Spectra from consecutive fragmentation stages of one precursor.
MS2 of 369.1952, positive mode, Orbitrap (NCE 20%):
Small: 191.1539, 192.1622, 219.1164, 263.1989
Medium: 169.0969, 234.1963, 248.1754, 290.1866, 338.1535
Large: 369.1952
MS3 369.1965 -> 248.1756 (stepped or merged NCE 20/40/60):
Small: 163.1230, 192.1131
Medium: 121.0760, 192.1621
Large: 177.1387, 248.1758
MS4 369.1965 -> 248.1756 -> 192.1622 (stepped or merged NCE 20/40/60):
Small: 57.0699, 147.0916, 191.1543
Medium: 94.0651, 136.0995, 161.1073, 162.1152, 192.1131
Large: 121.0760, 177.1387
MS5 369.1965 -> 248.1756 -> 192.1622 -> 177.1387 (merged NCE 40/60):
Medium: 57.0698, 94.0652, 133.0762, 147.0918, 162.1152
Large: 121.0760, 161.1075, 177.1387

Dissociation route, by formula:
C17H29N4O3S+ -(C3H7NO2S)-> C14H22N3O+
What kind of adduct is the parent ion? [M+H]+. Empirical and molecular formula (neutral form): C17H28N4O3S. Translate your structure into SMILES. CN=S1(=O)CCC2(CC1)CN(C(=O)c1nc[nH]c1C(C)(C)C)CCO2.
